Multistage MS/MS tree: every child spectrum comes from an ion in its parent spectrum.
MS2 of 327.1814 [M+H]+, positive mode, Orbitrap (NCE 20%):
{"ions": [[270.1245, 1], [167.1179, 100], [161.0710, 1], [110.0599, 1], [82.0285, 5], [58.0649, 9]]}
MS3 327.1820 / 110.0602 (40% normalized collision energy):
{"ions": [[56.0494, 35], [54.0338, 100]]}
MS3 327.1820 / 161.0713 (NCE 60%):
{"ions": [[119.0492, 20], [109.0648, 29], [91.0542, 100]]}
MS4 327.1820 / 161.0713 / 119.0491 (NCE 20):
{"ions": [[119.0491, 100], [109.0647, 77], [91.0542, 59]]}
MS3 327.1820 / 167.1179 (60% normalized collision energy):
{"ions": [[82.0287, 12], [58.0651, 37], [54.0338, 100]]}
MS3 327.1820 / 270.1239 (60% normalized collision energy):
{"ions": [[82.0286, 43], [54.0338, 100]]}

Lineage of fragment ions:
C18H23N4O2+, minus C12H15N3O gives C6H8NO+
C18H23N4O2+, minus C9H14N2O gives C9H9N2O+, minus CH2N2 gives C8H7O+
C18H23N4O2+, minus C9H8N2O gives C9H15N2O+
C18H23N4O2+, minus C3H7N gives C15H16N3O2+
formula: C18H22N4O2
name: [(3-ethyl-1,2-oxazol-4-yl)methyl](methyl){1-[5-(3-methylphenyl)-1,3,4-oxadiazol-2-yl]ethyl}amine
smiles: CN(Cc1conc1CC)C(C)c1nnc(-c2cccc(C)c2)o1
